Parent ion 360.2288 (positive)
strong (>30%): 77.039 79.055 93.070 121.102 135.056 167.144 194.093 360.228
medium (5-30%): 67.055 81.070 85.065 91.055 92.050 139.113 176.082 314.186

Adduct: [M+H]+
Formula: C20H29N3O3
Rdbe: 8
Smiles: C(=O)(c1cc(C)c(C(N)=O)cn1)N(C)C1CC(OCC)C12CCCCC2
Instrument: Bruker timsTOF Pro 2
Collision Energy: stepped 20/40/60 eV
Ccs: 193.2
